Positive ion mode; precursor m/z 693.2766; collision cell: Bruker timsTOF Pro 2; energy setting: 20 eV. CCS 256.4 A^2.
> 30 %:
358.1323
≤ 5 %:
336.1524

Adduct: [2M+Na]+
Formula: C20H18FN3O
